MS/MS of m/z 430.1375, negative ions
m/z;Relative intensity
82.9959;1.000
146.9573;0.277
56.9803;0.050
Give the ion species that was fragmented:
[M-H]-
What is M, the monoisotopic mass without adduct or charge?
431.1450
Formulas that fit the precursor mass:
C20H25N5O2S2 (-0.4 ppm), C18H27FN3O4PS (+0.9 ppm), C19H25Cl2F2N5 (-1.7 ppm), C20H22FN5O3S (+4.7 ppm); 94 CHNOPSFCl formulas within 5 ppm
MolecularFormula:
C20H25N5O2S2
Please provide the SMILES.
O=S(=O)(c1cccs1)N1CCCC2(C1)Nc1cccnc1N=C2NC1CCCC1
Name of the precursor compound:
(Chimeric precursor selection)
Instrument:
Orbitrap ID-X, MSn scans merged into one pseudo-MS2
CE:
merged NCE 20/30/40/60
